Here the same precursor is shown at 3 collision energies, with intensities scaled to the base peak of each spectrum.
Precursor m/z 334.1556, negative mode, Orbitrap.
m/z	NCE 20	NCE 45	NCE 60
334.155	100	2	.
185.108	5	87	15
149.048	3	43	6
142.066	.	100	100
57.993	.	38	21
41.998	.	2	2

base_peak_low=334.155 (C20H20N3O2-); base_peak_high=142.066 (C10H8N-)
Adduct: [M-H]-
Formula: C20H21N3O2
Class: Indoles and derivatives / N-alkylindoles
Name: Tubastatin A
Smiles: CN1CCc2c(c3ccccc3n2Cc2ccc(C(=O)NO)cc2)C1
